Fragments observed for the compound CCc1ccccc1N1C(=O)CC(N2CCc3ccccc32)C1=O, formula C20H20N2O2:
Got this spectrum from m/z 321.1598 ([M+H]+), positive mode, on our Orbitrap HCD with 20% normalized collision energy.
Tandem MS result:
321.1598 [1000], 119.0728 [907], 293.1652 [156], 172.0758 [150], 146.0963 [61], 118.0652 [23]
